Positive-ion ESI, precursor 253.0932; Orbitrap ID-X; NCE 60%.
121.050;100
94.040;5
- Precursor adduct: [M+H]+
- Neutral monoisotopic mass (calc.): 252.0859
- Which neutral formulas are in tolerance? C10H12N4O4 (+0.3 ppm), C8H14F2N4OS (+1.1 ppm), C10H18ClFN2S (-1.6 ppm), C7H13FN4O5 (-4.3 ppm); 6 CHNOPSFCl formulas within 5 ppm
- State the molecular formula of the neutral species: C10H12N4O4
- Which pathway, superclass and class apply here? Carbohydrates > Nucleosides
- What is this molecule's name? Nebularine
- Write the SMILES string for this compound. OCC1OC(n2cnc3cncnc32)C(O)C1O
